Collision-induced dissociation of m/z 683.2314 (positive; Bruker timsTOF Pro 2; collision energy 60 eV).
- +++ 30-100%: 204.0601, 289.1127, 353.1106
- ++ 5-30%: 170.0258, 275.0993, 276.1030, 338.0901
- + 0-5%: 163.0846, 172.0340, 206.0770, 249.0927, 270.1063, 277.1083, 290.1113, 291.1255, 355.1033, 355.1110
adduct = [2M+Na]+
formula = C15H20F2N2O2S
precursor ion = C30H40F4N4NaO4S2+
fragments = 353.1106 C15H20F2N2NaO2S+
name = 1-cyclopropyl-1-[(2,6-difluorophenyl)methyl]-3-(1-methanesulfinylpropan-2-yl)urea
smiles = CC(CS(C)=O)NC(=O)N(Cc1c(F)cccc1F)C1CC1
